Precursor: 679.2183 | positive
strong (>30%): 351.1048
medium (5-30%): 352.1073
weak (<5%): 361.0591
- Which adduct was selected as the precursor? [2M+Na]+
- Predicted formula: C14H15F3N4O2
- Instrument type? Bruker timsTOF Pro 2
- Which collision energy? 40 eV
- CCS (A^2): 248.9
